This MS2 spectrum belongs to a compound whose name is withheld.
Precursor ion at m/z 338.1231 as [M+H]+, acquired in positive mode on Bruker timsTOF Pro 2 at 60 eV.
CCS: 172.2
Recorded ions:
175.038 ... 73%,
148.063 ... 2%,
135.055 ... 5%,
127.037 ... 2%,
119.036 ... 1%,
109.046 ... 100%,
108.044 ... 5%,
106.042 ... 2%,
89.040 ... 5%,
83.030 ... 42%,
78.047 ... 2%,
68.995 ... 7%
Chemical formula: C15H14F3N5O
What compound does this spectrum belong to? 9-ethyl-N-{[3-(trifluoromethoxy)phenyl]methyl}-9H-purin-6-amine
Deduced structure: CCn1cnc2c(NCc3cccc(OC(F)(F)F)c3)ncnc21
